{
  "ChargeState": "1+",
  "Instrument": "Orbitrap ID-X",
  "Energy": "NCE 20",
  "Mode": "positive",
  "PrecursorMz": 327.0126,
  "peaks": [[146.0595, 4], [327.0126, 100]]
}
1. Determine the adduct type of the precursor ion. [M+H]+
2. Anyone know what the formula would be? C16H11BrN2O
3. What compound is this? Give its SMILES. O=C(Nc1cccc2ncccc12)c1ccccc1Br
4. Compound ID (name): 2-bromo-N-quinolin-5-ylbenzamide
